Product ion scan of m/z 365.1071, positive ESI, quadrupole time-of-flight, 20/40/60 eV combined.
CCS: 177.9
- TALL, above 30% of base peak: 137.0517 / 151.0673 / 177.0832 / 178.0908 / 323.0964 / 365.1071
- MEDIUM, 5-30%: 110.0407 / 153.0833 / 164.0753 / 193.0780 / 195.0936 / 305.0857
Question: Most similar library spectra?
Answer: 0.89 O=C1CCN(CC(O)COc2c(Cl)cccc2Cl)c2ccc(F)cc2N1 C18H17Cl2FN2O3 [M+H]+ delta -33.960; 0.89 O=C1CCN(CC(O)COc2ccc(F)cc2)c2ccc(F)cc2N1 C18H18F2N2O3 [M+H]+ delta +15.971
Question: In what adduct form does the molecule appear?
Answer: [M+H]+
Question: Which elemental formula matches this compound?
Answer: C18H18ClFN2O3
Question: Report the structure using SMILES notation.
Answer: O=C1CCN(CC(O)COc2ccccc2Cl)c2ccc(F)cc2N1
